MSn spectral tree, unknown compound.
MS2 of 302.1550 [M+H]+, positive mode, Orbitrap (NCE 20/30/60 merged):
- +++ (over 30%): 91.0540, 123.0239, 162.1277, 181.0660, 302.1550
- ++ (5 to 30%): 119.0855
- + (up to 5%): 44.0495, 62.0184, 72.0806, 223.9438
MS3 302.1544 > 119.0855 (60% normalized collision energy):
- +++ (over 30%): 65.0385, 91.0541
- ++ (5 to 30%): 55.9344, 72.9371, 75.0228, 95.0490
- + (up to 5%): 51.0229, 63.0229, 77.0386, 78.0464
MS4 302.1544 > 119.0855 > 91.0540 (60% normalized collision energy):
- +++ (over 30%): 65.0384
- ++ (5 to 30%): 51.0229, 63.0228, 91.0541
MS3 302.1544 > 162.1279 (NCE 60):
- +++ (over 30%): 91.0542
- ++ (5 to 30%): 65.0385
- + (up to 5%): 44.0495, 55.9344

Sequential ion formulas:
C18H21FNO2+ -(C9H10FNO2)-> C9H11+ -(C2H4)-> C7H7+
C18H21FNO2+ -(C7H5FO2)-> C11H16N+
Candidate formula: C18H20FNO2
What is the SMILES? CC(CN(C)Cc1ccccc1)OC(=O)c1ccc(F)cc1
